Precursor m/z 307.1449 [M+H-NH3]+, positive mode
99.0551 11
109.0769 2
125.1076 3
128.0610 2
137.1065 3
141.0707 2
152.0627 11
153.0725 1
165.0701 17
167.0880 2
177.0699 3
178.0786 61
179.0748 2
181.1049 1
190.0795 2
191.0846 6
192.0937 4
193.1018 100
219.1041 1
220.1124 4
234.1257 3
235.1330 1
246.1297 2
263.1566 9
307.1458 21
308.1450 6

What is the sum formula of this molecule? C19H21N3O2. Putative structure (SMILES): CC(NC(N)=O)C(=O)N1CC=C(c2cccc3ccccc23)CC1. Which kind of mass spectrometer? Bruker timsTOF Pro 2. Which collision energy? 20/40/60 eV combined. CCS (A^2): 178.9.
